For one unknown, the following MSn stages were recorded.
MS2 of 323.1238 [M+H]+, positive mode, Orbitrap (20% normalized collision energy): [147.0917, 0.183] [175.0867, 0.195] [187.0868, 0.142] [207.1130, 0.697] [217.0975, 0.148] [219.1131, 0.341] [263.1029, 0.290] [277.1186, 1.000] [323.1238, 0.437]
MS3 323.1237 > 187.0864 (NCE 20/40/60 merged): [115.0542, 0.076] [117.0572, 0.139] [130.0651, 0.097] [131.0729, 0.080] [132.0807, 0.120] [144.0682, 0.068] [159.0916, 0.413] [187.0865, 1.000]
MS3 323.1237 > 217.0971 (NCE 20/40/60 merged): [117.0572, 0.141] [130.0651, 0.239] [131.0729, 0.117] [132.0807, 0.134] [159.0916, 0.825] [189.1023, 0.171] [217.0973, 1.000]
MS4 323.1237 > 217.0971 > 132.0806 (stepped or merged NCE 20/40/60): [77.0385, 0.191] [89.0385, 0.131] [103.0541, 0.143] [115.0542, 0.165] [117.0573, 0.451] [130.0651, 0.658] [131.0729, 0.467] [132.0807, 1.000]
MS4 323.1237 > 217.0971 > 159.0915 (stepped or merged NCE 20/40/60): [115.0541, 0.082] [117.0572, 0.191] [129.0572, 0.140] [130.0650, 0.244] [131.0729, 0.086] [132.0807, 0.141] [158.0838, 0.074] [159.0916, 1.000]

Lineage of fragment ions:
C15H19N2O6+ -(C4H8O5)-> C11H11N2O+
C15H19N2O6+ -(C3H6O4)-> C12H13N2O2+ -(C3H3NO2)-> C9H10N+
C15H19N2O6+ -(C3H6O4)-> C12H13N2O2+ -(C2H2O2)-> C10H11N2+
Proposed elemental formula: C15H18N2O6. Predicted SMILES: COC(=O)N1CCCc2cc(NC(=O)COCC(=O)O)ccc21. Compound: (2-{[1-(methoxycarbonyl)-1,2,3,4-tetrahydroquinolin-6-yl]amino}-2-oxoethoxy)acetic acid.
